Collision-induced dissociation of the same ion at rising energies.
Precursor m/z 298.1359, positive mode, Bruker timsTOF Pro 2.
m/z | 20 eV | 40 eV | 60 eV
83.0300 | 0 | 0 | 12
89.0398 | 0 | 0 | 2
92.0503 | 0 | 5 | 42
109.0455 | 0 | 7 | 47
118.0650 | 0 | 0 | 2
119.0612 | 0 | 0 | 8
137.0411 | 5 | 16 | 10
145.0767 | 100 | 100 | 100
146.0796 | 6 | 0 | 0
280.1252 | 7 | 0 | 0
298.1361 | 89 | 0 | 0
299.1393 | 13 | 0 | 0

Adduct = [M+H]+
Fragments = 137.0411 C8H6FO+, 109.0455 C7H6F+
Formula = C17H16FN3O
Name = N-[2-(1H-1,3-benzodiazol-2-yl)ethyl]-3-fluoro-4-methylbenzamide
Smiles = Cc1ccc(C(=O)NCCc2nc3ccccc3[nH]2)cc1F
